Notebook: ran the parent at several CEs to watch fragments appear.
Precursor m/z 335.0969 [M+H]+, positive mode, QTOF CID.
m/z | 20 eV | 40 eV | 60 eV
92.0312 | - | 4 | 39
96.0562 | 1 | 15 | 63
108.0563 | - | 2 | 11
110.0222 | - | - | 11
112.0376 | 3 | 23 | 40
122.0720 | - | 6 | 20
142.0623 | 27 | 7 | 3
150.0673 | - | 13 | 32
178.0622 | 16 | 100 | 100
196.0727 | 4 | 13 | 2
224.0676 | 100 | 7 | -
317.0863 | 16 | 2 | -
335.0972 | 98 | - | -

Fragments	317.0863 C12H12F3N4O3+; 112.0376 C3H5F3N+; 110.0222 C3H3F3N+; 96.0562 C4H6N3+; 92.0312 C3H4F2N+
Formula	C12H13F3N4O4
Smiles	O=C(O)Cn1ccc(NC(=O)C2CC(=O)N(CC(F)(F)F)C2)n1
